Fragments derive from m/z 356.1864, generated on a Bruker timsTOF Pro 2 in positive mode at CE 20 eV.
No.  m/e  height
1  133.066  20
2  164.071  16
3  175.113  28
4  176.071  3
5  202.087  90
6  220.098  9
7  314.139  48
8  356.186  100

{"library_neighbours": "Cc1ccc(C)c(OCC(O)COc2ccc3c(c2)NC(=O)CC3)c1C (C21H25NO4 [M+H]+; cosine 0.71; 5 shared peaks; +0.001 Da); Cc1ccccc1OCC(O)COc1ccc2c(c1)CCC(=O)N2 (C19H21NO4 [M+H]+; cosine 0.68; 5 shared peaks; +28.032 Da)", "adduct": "[M+H]+", "formula": "C21H25NO4", "fragments": "314.139 C18H20NO4+; 220.098 C12H14NO3+; 202.087 C12H12NO2+; 176.071 C10H10NO2+; 175.113 C12H15O+; 164.071 C9H10NO2+; 133.066 C9H9O+", "groups": "lactam, alcohol, benzene ring", "smiles": "CC(C)c1ccccc1OCC(O)COc1ccc2c(c1)NC(=O)CC2"}
